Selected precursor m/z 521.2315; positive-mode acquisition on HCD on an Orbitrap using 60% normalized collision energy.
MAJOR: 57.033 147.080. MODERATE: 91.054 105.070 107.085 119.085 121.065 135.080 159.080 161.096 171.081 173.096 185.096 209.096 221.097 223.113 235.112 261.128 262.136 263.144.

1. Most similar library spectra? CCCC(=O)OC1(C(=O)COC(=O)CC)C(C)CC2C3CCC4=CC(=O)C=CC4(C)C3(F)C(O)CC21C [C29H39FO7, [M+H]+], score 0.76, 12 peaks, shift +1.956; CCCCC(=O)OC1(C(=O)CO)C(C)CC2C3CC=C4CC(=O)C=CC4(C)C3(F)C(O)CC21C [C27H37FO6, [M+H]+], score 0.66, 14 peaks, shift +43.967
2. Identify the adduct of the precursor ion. [M+H]+
3. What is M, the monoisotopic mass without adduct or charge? 520.2228
4. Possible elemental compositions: C21H39F3N2O5S2 (-2.0 ppm), C28H37ClO7 (+2.8 ppm), C26H39ClF2O4S (+3.2 ppm), C27H30ClFN8 (-4.6 ppm); 170 CHNOPSFCl formulas within 5 ppm
5. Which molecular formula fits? C28H37ClO7
6. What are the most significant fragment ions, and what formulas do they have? 147.080 C10H11O+; 121.065 C8H9O+; 57.033 C3H5O+
7. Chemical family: Pregnane steroids
8. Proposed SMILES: C(C)C(=O)OC1(C(=O)COC(=O)CC)C(C)CC2C3CCC4=CC(=O)C=CC4(C)C3(Cl)C(O)CC21C
9. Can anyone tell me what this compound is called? Beclomethasone dipropionate
